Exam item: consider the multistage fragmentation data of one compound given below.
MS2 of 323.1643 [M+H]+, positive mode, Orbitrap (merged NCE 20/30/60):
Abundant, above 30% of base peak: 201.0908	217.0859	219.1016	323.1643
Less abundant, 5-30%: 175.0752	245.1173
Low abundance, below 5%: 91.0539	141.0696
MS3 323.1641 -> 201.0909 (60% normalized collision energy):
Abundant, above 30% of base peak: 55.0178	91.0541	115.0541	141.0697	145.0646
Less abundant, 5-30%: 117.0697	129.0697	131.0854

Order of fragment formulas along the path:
C21H23O3+ -(C8H10O)-> C13H13O2+
- What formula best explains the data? C21H22O3
- 2D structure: O1C2=C(C(=O)CCC2)C(CCc2ccccc2)C2=C1CCCC2=O
